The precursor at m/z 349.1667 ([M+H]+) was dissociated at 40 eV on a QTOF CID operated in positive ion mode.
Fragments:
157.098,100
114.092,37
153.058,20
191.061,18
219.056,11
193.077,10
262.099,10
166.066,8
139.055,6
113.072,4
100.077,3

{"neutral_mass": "348.1586", "precursor_ion": "C20H21N4O2+", "fragments": "262.099 C16H12N3O+; 219.056 C14H7N2O+; 193.077 C13H9N2+; 191.061 C13H7N2+; 166.066 C12H8N+; 114.092 C6H12NO+; 113.072 C5H9N2O+", "diagnostic_ions": "100.077 = methylene-morpholinium", "formula": "C20H20N4O2", "groups": "tertiary amine; nitrile; benzene ring; morpholine", "name": "5-{[2-(morpholin-4-yl)ethyl]amino}-2-(naphthalen-1-yl)-1,3-oxazole-4-carbonitrile", "smiles": "N#Cc1nc(-c2cccc3ccccc23)oc1NCCN1CCOCC1"}
